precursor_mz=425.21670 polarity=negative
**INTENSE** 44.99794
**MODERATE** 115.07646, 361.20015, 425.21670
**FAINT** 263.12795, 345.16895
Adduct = [M+HCOO]-
Formula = C21H32O6
Fragments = 361.20015 C21H29O5-, 115.07646 C6H11O2-, 44.99794 CHO2-
Rdbe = 6
Class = Organoheterocyclic compounds / Naphthofurans
Name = (7,9b-Dihydroxy-6,6,9a-trimethyl-3-oxo-1,5,5a,7,8,9-hexahydrobenzo[e][2]benzofuran-5-yl) hexanoate
Smiles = CCCCCC(=O)OC1C=C2C(=O)OCC2(O)C2(C)CCC(O)C(C)(C)C12
Instrument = Orbitrap ID-X
Collision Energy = NCE 20
